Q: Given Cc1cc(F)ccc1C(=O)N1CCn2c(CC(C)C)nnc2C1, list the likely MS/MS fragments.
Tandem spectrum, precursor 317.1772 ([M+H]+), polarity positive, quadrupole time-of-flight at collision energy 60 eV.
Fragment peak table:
        MZ    rel_int        ion
--------------------------------
    83.030       0.19
    89.039       0.03      C7H5+
   109.045       1.00     C7H6F+
   137.040       0.34    C8H6FO+
